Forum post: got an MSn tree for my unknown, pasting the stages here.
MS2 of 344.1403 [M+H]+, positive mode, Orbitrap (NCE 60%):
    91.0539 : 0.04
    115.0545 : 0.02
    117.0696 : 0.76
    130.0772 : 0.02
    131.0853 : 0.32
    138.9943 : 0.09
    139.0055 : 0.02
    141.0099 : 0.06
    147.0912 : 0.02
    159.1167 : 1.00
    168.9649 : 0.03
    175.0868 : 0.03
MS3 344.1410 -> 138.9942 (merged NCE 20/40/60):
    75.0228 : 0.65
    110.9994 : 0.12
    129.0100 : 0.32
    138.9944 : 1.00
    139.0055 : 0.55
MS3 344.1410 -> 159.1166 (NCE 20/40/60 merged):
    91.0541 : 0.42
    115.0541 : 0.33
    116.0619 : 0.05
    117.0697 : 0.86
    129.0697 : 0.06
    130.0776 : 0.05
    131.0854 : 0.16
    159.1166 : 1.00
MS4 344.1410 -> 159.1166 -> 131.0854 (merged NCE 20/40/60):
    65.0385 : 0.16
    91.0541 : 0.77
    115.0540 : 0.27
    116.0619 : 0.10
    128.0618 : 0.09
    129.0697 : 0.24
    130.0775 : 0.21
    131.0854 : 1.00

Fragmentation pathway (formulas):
C20H23ClNO2+ -(C13H19NO)-> C7H4ClO+
C20H23ClNO2+ -(C8H8ClNO2)-> C12H15+ -(C2H4)-> C10H11+
Question: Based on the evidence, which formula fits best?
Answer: C20H22ClNO2
Question: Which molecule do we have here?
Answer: 2-(4-chlorophenoxy)-N-[1-(5,6,7,8-tetrahydro-2-naphthalenyl)ethyl]acetamide
Question: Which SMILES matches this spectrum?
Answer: CC(NC(=O)COc1ccc(Cl)cc1)c1ccc2c(c1)CCCC2
